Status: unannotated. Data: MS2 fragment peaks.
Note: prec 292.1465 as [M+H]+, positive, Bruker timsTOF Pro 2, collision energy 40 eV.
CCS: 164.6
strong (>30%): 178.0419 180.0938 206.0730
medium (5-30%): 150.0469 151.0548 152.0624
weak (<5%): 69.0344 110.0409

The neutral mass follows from [M+H]+ as 292.1465 - 1.0073 = 291.1392 Da.
Note: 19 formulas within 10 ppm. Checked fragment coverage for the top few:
C12H19F2N3O3 -0.8 ppm, 98%
C15H18FN3O2 +3.2 ppm, 98%
C18H17N3O +7.1 ppm, 99%
Coverage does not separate C15H18FN3O2 from C18H17N3O; the formula is C15H18FN3O2 (+3.2 ppm, RDBE 8).
Diagnostic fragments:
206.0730 C10H9FN3O+, loss of C5H10O
180.0938 C9H11FN3+, loss of C6H8O2
178.0419 C8H5FN3O+, loss of C7H14O
152.0624 C7H7FN3+, loss of C8H12O2
150.0469 C7H5FN3+, loss of C8H14O2
Structural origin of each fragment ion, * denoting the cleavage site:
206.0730 *C(=O)Nc1nc2cc(F)ccc2n1CC
180.0938 *Nc1nc2cc(F)ccc2n1CC
178.0419 *C(=O)Nc1nc2cc(F)ccc2n1*
152.0624 *Nc1nc2cc(F)ccc2n1*
ID: c12cc(F)ccc1n(CC)c(NC(=O)C1CCOC1C)n2  FORMULA: C15H18FN3O2
